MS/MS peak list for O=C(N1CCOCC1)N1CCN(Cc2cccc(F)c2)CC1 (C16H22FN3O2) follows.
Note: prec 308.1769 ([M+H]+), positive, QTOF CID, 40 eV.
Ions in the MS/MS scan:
above 30% of base peak: [70.029,109.045,114.055]
5-30%: [221.108]
below 5%: [157.097]
Ion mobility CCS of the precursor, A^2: 171.0
